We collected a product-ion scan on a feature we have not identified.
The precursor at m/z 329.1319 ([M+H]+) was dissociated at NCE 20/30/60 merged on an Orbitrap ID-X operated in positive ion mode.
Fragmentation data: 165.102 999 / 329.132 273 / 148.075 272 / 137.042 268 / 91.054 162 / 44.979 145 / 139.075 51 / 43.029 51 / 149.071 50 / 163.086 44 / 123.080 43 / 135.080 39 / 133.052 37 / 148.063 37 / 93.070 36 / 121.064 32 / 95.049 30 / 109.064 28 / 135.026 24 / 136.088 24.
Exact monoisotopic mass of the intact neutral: 328.1245. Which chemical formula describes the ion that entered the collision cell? C18H21N2O2S+. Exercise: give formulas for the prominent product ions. 165.102 C9H13N2O+; 148.075 C9H10NO+; 137.042 C8H9S+. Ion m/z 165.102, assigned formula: C9H13N2O+. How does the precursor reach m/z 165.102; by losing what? C9H8OS. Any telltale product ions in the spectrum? 91.054 = benzyl/tropylium. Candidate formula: C18H20N2O2S. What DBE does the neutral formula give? 10. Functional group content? amide, methoxy, thioether, benzene ring. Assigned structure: COc1cc(C=NNC(=O)CSc2ccccc2C)ccc1C.
